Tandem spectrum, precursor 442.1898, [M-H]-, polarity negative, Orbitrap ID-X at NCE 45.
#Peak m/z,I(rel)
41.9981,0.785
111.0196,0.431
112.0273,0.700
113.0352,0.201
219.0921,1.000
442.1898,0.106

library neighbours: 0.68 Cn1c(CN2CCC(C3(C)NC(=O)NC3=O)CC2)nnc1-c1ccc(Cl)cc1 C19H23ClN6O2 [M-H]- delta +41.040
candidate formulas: C18H31F2NO9 (+0.9 ppm), C17H29F4N5O2S (-1.7 ppm), C14H30FN7O6S (+1.9 ppm), C25H25N5O3 (+3.0 ppm); 70 CHNOPSFCl formulas within 5 ppm
formula: C25H25N5O3
fragments: 219.0921 C15H11N2-, 113.0352 C4H5N2O2-, 111.0196 C4H3N2O2-, 41.9981 CNO-
smiles: Cc1ccc2nc(-c3cccnc3)cc(C(=O)N3CCCC3CC3(C)NC(=O)NC3=O)c2c1
